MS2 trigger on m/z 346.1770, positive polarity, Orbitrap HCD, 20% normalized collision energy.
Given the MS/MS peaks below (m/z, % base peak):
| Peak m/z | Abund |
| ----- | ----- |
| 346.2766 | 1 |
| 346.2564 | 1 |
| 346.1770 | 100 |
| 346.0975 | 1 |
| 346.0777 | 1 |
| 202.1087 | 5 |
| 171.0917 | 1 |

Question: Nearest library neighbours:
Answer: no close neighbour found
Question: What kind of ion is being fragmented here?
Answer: [M+H]+
Question: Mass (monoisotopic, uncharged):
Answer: 345.1702
Question: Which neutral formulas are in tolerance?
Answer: C19H19N7 (-1.4 ppm), C10H28ClN7O2S (-4.8 ppm), C13H24ClN7O2 (+5.0 ppm); 26 CHNOPSFCl formulas within 5 ppm
Question: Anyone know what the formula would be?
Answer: C19H19N7
Question: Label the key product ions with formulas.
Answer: 202.1087 C10H12N5+
Question: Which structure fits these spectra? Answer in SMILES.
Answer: Cn1cnc2ncnc(N3CCN(c4ccnc5ccccc45)CC3)c21
